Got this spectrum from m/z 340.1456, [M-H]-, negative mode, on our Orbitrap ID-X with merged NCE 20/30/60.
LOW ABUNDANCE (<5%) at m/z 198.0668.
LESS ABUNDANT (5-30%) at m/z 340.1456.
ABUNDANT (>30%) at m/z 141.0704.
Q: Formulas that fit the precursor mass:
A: C22H19N3O (+0.2 ppm), C11H21F6N3O2 (-2.7 ppm), C19H20FN3O2 (-3.2 ppm), C12H25FN3O5P (+3.8 ppm), C15H16FN9 (+4.7 ppm); 23 CHNOPSFCl formulas within 5 ppm
Q: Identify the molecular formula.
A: C22H19N3O
Q: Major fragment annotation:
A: 141.0704 C11H9-
Q: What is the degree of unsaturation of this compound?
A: 15
Q: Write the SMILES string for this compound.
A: Cc1nc2ccc(NC(=O)Cc3cccc4ccccc34)cc2nc1C
